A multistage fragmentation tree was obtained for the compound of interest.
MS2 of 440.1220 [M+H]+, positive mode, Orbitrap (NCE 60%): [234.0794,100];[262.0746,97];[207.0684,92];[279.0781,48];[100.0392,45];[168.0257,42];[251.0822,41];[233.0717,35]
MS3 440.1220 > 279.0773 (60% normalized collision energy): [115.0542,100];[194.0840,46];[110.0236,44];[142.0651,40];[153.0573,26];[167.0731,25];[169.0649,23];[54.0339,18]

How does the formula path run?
C23H17F3N3O3+ -(C7H6F3N)-> C16H11N2O3+
Question: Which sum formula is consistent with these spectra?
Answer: C23H16F3N3O3
Question: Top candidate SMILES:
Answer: O=C(Nc1cccc(C(F)(F)F)c1)c1cccc2cc(Oc3cc(CO)ncn3)ccc12
